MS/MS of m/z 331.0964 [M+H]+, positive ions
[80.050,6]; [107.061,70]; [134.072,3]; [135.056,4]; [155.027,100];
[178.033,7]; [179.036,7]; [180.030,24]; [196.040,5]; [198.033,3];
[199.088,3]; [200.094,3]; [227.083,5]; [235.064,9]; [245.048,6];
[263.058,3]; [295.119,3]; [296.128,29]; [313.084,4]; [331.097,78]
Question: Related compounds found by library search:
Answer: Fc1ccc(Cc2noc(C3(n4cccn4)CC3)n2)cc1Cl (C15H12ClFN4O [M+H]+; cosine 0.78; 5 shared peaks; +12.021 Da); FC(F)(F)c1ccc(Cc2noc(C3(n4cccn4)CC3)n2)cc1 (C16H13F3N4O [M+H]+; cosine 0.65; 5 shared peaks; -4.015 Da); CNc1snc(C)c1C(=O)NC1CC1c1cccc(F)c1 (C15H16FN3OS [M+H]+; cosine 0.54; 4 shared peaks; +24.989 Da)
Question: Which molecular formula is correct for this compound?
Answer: C16H15ClN4O2
Question: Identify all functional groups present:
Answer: methoxy; benzene ring; pyrazole; aryl chloride
Question: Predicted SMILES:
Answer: c1cnn(C2(c3nc(Cc4cccc(OC)c4Cl)no3)CC2)c1
Question: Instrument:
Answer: Bruker timsTOF Pro 2
Question: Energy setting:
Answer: 20 eV
Question: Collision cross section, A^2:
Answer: 172.3
